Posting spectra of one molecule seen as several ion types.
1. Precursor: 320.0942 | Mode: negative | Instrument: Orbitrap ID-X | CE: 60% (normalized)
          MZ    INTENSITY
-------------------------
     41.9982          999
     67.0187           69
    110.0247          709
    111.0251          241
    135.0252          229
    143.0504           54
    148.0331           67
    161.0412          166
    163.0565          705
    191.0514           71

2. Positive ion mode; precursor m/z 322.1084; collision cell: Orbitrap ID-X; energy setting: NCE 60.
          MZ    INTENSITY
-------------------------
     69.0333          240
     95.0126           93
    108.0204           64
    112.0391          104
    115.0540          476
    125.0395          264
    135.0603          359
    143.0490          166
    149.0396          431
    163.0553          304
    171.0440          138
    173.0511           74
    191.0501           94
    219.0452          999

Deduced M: 321.1015 from 320.0942 as [M-H]-; 321.1011 from 322.1084 as [M+H]+.
Q: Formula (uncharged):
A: C16H16FNO5
Q: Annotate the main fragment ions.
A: from the [M+H]+ precursor, 219.0452 C12H8FO3+, 163.0553 C10H8FO+, 143.0490 C10H7O+, 125.0395 C7H6FO+, 69.0333 C4H5O+
Q: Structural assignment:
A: CC(CC(=O)O)NC(=O)c1ccc(COc2ccc(F)cc2)o1
